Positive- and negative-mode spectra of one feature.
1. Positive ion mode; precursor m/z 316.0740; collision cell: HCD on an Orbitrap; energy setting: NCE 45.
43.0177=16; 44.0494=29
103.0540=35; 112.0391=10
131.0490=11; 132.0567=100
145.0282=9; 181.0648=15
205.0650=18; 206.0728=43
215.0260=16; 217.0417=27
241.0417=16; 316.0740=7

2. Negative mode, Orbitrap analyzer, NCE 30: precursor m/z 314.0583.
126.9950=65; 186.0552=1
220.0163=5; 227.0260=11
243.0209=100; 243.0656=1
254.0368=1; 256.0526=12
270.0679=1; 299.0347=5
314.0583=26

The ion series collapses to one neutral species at 315.0667 from 316.0740 as [M+H]+; 315.0656 from 314.0583 as [M-H]-.
Formula: C17H14ClNO3
Fragments: from the [M+H]+ precursor, 217.0417 C13H10ClO+; 205.0650 C15H9O+; 103.0540 C8H7+; 44.0494 C2H6N+; 43.0177 C2H3O+
Smiles: CN1CC(O)=C(c2ccccc2Oc2ccc(Cl)cc2)C1=O
